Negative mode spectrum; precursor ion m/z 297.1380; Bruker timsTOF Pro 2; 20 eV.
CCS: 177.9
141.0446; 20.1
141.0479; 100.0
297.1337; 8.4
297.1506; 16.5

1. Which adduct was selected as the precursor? [M-H]-
2. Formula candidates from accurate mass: C8H23ClN8S (-0.7 ppm), C13H22N4O2S (-3.6 ppm), C8H20ClFN8O (+6.8 ppm), C16H18N4O2 (+7.7 ppm), C13H22ClF3N2 (+9.8 ppm); 29 CHNOPSFCl formulas within 10 ppm
3. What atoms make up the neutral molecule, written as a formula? C13H22N4O2S
4. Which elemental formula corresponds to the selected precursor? C13H21N4O2S-
5. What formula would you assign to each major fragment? 141.0479 C6H9N2S-
6. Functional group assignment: secondary amine, urea, thiazole
7. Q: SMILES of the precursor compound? CC(C)c1cnc(NC(=O)NCC2CNCCCO2)s1
